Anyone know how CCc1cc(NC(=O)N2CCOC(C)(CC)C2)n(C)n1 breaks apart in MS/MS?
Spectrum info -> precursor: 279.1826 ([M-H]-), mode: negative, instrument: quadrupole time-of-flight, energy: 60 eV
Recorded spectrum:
71.050  2 | 94.040  8 | 95.062  5 | 109.064  100 | 120.057  3 | 122.072  6 | 124.089  12 | 135.043  3
Collision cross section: 174.9
